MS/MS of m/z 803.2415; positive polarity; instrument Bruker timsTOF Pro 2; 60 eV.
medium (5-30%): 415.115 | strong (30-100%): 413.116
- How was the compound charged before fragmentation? [2M+Na]+
- Monoisotopic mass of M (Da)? 390.1259
- State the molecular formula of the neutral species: C19H20ClFN4O2
